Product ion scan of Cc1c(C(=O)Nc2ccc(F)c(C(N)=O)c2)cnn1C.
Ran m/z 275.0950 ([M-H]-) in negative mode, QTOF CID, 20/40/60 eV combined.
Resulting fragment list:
95.062 (28), 136.018 (3), 136.020 (4), 153.047 (5), 212.084 (3), 232.089 (85), 275.095 (100)
